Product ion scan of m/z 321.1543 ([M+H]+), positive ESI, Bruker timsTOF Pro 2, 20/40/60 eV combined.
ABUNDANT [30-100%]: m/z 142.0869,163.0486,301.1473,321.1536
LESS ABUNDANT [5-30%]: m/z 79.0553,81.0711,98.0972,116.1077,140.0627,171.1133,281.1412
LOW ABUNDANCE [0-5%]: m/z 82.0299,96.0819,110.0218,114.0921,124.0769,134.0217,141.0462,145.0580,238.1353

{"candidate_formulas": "C13H19F3N4O2 (+3.2 ppm), C16H18F2N4O (+6.7 ppm), C18H24O3S (+7.5 ppm); 32 CHNOPSFCl formulas within 10 ppm", "formula": "C13H19F3N4O2", "fragments": "301.1473 C13H19F2N4O2+, 171.1133 C8H15N2O2+, 163.0486 C6H6F3N2+, 142.0869 C7H12NO2+, 116.1077 C6H14NO+", "rdbe": "5", "groups": "alcohol; urea; pyrrolidine; pyrazole; trifluoromethyl", "smiles": "C1C(C)C(CO)CN1C(=O)NCc1cn(C)nc1C(F)(F)F"}
